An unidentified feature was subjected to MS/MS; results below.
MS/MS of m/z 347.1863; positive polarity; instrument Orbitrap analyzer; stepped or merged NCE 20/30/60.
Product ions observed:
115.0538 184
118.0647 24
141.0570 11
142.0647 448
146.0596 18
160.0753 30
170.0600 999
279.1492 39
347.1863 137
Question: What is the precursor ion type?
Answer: [M+H]+
Question: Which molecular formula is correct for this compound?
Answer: C21H22N4O
Question: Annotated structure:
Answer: O=C(c1ccc(-n2cccc2)cc1)N1C2CCC1CC(n1cccn1)C2
